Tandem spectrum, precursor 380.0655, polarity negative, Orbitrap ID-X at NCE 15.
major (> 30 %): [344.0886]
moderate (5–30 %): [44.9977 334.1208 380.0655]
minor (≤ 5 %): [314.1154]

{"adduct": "[M+Cl]-", "neutral_mass": "345.0959", "formula": "C14H17F2N3O3S", "rdbe": "7", "smiles": "CNC(=O)C1CCCN1C(=O)CNC(=O)c1ccsc1C(F)F"}
